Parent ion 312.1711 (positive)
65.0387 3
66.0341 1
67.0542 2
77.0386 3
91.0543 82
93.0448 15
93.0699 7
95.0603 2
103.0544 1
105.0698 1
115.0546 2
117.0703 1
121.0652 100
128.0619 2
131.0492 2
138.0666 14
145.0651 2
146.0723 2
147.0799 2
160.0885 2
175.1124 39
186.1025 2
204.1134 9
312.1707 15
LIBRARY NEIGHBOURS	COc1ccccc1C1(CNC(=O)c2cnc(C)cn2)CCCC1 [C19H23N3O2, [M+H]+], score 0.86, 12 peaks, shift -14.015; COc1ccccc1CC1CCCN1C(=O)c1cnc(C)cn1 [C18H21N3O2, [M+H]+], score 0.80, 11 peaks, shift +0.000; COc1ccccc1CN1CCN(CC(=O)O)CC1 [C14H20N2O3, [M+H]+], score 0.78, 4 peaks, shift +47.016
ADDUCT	[M+H]+
FORMULA	C18H21N3O2
FRAGMENTS	175.1124 C12H15O+; 121.0652 C8H9O+; 91.0543 C7H7+
DIAGNOSTIC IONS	77.0386 = phenyl
SMILES	COc1ccccc1C1(CNC(=O)c2cnc(C)cn2)CCC1
INSTRUMENT	Bruker timsTOF Pro 2
COLLISION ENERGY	stepped 20/40/60 eV
CCS	172.5
